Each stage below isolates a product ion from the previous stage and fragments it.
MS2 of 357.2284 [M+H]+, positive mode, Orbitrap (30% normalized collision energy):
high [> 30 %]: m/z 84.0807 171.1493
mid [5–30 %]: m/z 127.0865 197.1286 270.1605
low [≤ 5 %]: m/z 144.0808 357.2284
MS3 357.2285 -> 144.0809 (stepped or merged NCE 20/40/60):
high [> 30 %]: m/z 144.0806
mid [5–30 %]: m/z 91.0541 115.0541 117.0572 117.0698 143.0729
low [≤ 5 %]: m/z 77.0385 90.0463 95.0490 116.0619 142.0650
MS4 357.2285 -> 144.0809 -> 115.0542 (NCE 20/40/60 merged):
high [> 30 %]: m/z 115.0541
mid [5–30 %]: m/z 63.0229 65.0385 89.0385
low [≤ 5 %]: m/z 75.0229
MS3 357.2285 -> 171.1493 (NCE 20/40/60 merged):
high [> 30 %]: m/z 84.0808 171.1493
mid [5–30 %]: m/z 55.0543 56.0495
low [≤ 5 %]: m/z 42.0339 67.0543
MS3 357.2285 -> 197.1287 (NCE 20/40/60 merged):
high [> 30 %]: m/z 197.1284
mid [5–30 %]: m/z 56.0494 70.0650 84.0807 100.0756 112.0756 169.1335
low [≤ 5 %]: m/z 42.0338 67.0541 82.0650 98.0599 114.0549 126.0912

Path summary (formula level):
C20H29N4O2+ -(C10H19N3O2)-> C10H10N+ -(CH3N)-> C9H7+
C20H29N4O2+ -(C11H10N2O)-> C9H19N2O+
C20H29N4O2+ -(C10H12N2)-> C10H17N2O2+
Formula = C20H28N4O2
Smiles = O=C(NCCc1c[nH]c2ccccc12)N1CCCC1CN1CCOCC1
